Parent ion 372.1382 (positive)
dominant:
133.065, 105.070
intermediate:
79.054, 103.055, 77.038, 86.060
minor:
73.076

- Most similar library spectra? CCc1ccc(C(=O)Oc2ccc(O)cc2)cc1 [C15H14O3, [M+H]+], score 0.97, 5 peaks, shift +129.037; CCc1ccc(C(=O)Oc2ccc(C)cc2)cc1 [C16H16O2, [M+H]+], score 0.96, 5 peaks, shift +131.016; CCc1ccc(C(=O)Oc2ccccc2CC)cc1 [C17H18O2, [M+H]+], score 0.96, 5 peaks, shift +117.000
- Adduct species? [M+H]+
- Exact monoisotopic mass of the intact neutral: 371.1304
- Proposed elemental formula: C19H21N3O3S
- Compound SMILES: CCc1ccc(C(=O)Nc2sccc2C(=O)N2CCNC(=O)CC2)cc1
- MS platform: Bruker timsTOF Pro 2
- Energy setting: 60 eV
- Collision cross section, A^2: 185.2
